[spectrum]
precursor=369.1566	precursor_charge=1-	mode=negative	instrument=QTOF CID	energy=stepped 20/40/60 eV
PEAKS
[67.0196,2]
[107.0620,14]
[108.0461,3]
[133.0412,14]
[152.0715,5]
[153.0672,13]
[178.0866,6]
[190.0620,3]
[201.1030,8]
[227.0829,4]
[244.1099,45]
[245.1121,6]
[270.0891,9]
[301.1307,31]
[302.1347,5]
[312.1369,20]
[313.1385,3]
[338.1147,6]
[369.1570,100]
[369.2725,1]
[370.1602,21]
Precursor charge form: [M-H]-. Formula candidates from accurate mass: C19H22N4O4 (-0.6 ppm), C11H24ClFN8O3 (-1.4 ppm), C14H23ClN8O2 (+1.7 ppm), C14H28ClFN4O2S (+9.0 ppm), C20H20F2N4O (+9.1 ppm); 77 CHNOPSFCl formulas within 10 ppm. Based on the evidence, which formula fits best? C19H22N4O4. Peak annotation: 312.1369 C17H18N3O3-, 301.1307 C15H17N4O3-, 270.0891 C14H12N3O3-, 244.1099 C13H14N3O2-, 201.1030 C12H13N2O-, 153.0672 C7H9N2O2-, 133.0412 C7H5N2O-, 107.0620 C6H7N2-. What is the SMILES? CNC(=O)Nc1cccc(NC(=O)C2CCCCN2C(=O)c2ccco2)c1.
